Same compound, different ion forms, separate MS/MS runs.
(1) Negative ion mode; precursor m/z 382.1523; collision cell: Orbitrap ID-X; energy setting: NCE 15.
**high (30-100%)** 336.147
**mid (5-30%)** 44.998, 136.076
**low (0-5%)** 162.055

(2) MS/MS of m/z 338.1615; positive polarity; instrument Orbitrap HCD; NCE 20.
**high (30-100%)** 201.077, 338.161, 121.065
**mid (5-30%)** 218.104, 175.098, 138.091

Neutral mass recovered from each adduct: 337.1541 from 382.1523 as [M+HCOO]-, 337.1542 from 338.1615 as [M+H]+.
{"formula": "C18H19N5O2", "fragments": "from the [M+HCOO]- precursor, 336.147 C18H18N5O2-, 136.076 C8H10NO-", "smiles": "O=C(NCCc1ccc(O)cc1)Nc1ccn(Cc2ccccn2)n1"}
